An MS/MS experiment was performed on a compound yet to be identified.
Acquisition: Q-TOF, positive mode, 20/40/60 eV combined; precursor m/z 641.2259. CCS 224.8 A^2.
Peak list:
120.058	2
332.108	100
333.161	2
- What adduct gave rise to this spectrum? [2M+Na]+
- What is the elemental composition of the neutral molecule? C13H18F3NO4
- Translate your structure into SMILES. O=C(CCC1CCCO1)N1CCC(C(=O)O)(C(F)(F)F)C1
